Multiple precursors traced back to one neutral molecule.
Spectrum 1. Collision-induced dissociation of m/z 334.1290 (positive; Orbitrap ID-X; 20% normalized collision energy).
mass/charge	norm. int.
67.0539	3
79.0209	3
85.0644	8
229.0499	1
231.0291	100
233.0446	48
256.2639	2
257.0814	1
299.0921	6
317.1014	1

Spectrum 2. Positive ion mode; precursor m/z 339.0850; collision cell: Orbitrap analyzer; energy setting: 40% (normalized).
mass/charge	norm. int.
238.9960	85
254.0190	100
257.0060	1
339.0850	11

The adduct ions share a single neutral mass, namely 316.0952 from 334.1290 as [M+NH4]+; 316.0958 from 339.0850 as [M+Na]+.
Formula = C17H16O6
Fragments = from the [M+NH4]+ precursor, 299.0921 C17H15O5+; 233.0446 C12H9O5+; 231.0291 C12H7O5+; 85.0644 C5H9O+; 67.0539 C5H7+
Np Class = Shikimates and Phenylpropanoids / Coumarins / Furocoumarins
Smiles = COc1c2ccoc2c(OCC2OC2(C)C)c2oc(=O)ccc12
Name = Byakangelicol
